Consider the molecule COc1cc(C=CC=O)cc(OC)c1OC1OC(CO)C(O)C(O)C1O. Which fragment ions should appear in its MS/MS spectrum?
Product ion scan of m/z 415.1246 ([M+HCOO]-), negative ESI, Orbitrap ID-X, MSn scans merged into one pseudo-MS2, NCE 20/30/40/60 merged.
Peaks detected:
peak 207.0656 I=0.45 C11H11O4-
peak 192.0424 I=1.00 C10H8O4-
peak 177.0191 I=0.98
peak 149.0243 I=0.25 C8H5O3-
peak 123.0451 I=0.08 C7H7O2-
peak 121.0295 I=0.18 C7H5O2-
peak 105.0345 I=0.06 C7H5O-
peak 95.0502 I=0.04
peak 93.0345 I=0.17
peak 77.0396 I=0.13
peak 65.0032 I=0.04 C4HO-
peak 44.9979 I=0.16 CHO2-
peak 41.0031 I=0.06 C2HO-
